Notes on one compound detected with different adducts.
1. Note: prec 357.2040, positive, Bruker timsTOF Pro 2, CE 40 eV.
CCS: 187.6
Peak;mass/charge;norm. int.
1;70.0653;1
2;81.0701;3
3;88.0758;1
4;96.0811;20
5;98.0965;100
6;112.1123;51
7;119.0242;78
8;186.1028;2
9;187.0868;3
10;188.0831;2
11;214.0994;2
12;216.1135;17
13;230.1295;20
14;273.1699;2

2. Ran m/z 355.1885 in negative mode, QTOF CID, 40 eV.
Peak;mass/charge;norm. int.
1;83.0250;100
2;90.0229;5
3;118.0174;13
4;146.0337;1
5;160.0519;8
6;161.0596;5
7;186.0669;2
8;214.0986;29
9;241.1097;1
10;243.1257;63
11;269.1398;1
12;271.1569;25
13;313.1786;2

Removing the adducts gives 356.1967 from 357.2040 as [M+H]+, 356.1958 from 355.1885 as [M-H]-.
Question: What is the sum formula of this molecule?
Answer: C18H24N6O2
Question: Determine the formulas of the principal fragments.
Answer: from the [M+H]+ precursor, 230.1295 C13H16N3O+; 119.0242 C6H3N2O+; 112.1123 C7H14N+; 98.0965 C6H12N+; 96.0811 C6H10N+
Question: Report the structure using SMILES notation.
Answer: C(C)N(Cc1noc(C)n1)C1CCCN(C(=O)c2c[nH]c(C#N)c2)CC1
